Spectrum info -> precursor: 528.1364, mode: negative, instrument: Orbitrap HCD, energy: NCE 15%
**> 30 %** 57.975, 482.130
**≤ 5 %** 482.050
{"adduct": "[M+HCOO]-", "formula": "C23H22FN5O4S", "neutral_losses": "CH2O2 (formic acid from the adduct) to 482.130", "rdbe": "15", "groups": "amide, methoxy, benzene ring, piperidine, aryl fluoride", "name": "1-{5-[(4-FLUOROPHENYL)CARBAMOYL]-1,3,4-THIADIAZOLE-2-CARBONYL}-N-(4-METHOXYPHENYL)PIPERIDINE-4-CARBOXAMIDE", "smiles": "COc1ccc(NC(=O)C2CCN(C(=O)c3nnc(C(=O)Nc4ccc(F)cc4)s3)CC2)cc1"}
